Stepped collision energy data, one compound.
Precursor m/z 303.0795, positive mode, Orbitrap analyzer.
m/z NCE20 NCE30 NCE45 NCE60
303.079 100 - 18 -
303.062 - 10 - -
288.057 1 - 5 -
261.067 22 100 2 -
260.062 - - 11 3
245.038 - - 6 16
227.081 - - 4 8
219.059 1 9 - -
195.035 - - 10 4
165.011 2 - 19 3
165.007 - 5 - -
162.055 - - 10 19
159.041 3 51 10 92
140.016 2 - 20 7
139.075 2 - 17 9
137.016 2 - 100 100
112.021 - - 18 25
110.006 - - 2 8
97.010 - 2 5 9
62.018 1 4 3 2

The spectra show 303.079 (C15H15N2O3S+) as the strongest signal at low energy, with 137.016 (C6H5N2S+) taking its place at high energy.
- The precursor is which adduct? [M+H]+
- Which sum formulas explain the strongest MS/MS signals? 260.062 C13H12N2O2S+, 245.038 C12H9N2O2S+, 165.011 C7H5N2OS+, 139.075 C8H11O2+, 137.016 C6H5N2S+
- Provide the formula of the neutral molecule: C15H14N2O3S
- Canonical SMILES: COc1ccc(Nc2nc(-c3ccoc3)cs2)c(OC)c1
